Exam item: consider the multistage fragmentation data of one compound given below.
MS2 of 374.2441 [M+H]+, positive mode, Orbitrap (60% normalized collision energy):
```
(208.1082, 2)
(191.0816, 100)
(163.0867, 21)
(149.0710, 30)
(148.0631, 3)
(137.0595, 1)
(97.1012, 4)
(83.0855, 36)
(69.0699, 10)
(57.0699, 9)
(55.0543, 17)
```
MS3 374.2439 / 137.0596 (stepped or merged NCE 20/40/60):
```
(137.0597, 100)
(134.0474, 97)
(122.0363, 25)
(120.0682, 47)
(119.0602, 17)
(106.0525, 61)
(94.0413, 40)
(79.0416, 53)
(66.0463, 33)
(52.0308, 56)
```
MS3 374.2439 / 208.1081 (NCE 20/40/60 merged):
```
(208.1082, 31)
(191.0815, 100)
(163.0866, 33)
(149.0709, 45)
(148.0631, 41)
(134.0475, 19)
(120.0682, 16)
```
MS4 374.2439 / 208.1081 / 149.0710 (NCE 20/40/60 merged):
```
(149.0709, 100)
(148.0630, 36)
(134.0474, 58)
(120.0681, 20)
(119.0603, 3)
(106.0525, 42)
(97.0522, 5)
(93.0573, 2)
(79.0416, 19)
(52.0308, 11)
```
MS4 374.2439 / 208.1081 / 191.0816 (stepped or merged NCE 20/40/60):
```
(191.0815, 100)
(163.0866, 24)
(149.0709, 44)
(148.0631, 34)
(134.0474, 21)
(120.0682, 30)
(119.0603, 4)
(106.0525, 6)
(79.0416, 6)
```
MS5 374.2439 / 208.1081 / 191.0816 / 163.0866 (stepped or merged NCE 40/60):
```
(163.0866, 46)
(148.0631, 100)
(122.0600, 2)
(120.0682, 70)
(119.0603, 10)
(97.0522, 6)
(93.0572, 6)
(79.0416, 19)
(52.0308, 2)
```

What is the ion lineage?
C21H32N3O3+, minus C11H18O gives C10H14N3O2+, minus C2H5NO gives C8H9N2O+
C21H32N3O3+, minus C11H18O gives C10H14N3O2+, minus H3N gives C10H11N2O2+, minus CO gives C9H11N2O+
- Formula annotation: C21H31N3O3
- Putative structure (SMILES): c1(=O)n(CCN)c2cc(OC)ccc2n1C(=O)C1CC(C)CCC1C(C)C
